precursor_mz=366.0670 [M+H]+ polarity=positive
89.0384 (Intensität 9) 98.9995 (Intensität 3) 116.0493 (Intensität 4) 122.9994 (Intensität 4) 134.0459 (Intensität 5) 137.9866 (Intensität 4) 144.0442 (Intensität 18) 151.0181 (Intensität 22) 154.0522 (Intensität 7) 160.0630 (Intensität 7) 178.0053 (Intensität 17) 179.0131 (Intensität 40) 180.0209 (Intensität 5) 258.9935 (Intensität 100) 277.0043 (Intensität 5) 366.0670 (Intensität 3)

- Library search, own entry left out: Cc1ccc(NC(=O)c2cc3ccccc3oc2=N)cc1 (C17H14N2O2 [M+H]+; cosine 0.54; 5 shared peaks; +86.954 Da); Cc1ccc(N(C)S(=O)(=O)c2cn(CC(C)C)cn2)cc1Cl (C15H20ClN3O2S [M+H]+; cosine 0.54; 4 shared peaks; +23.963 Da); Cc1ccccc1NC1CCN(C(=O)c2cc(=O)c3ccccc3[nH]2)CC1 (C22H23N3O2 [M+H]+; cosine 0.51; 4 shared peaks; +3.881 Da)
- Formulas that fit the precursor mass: C16H16ClN3O3S (-1.0 ppm), C17H8F5N3O (+2.7 ppm), C18H17Cl2NO3 (+3.2 ppm), C12H17FN3O5PS (-3.7 ppm); 64 CHNOPSFCl formulas within 5 ppm
- Which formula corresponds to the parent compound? C16H16ClN3O3S
- Identify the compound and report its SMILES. Cc1ccccc1N1C(=O)c2cc(S(N)(=O)=O)c(Cl)cc2NC1C
- Assigned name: BIDD:GT0410
- MS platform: Orbitrap ID-X, MSn scans merged into one pseudo-MS2
- Energy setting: NCE 20/30/40/60 merged
